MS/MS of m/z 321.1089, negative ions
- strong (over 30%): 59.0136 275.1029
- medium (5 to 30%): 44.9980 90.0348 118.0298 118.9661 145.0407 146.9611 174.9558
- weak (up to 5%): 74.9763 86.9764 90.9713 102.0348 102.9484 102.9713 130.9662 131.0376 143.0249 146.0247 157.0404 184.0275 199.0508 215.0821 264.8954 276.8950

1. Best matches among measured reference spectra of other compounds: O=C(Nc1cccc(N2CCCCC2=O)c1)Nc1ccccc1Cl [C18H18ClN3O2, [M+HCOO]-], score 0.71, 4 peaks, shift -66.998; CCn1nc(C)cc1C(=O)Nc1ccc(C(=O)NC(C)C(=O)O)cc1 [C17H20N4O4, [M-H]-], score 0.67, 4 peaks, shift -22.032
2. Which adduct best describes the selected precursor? [M+HCOO]-
3. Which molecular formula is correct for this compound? C14H16N2O4
4. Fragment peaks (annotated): 275.1029 C14H15N2O4-; 145.0407 C8H5N2O-; 118.0298 C7H4NO-; 90.0348 C6H4N-; 59.0136 C2H3O2-; 44.9980 CHO2-
5. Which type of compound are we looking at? Organoheterocyclic compounds > Benzopyrans > 1-benzopyrans
6. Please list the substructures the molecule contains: amide, alcohol, nitrile, benzene ring
7. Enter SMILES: c12ccc(C#N)cc1C(N(O)C(C)=O)C(O)C(C)(C)O2
8. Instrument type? Orbitrap ID-X, MSn scans merged into one pseudo-MS2
9. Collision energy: NCE 15/20/40/60 merged
